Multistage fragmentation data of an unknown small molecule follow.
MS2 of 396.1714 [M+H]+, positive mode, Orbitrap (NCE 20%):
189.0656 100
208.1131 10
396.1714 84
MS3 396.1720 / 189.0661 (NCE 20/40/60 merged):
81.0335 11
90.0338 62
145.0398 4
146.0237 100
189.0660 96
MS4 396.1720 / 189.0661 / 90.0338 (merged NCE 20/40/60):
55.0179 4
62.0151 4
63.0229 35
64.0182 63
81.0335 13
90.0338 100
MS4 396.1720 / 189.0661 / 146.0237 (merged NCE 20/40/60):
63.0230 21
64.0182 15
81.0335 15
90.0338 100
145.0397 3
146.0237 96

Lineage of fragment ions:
C22H23FN3O3+, minus C12H14FNO gives C10H9N2O2+, minus C4H5NO2 gives C6H4N+
C22H23FN3O3+, minus C12H14FNO gives C10H9N2O2+, minus C2H5N gives C8H4NO2+
1. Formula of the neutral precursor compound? C22H22FN3O3
2. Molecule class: Organic oxygen compounds > Organooxygen compounds > Carbonyl compounds
3. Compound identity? Ketanserin
4. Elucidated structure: O=C(c1ccc(F)cc1)C1CCN(CCn2c(=O)[nH]c3ccccc3c2=O)CC1
